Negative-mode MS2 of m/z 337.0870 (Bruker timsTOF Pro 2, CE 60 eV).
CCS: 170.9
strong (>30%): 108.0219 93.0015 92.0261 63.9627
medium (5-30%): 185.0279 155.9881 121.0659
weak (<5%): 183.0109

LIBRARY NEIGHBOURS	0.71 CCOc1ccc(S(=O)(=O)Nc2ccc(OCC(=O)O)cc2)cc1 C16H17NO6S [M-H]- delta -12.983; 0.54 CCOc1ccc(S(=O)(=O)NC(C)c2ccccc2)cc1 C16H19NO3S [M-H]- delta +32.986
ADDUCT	[M-H]-
NEUTRAL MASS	338.0936
CANDIDATE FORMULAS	C15H18N2O5S (+1.9 ppm), C11H20ClN4O4P (+9.5 ppm), C10H22Cl2F2N4S (+9.6 ppm); 95 CHNOPSFCl formulas within 10 ppm
FORMULA	C15H18N2O5S
FRAGMENTS	185.0279 C8H9O3S-; 121.0659 C8H9O-; 93.0015 C2H5O2S-; 92.0261 C6H4O-; 63.9627 O2S-
SMILES	CCOc1ccc(S(=O)(=O)C(C)C(=O)Nc2cc(C)no2)cc1
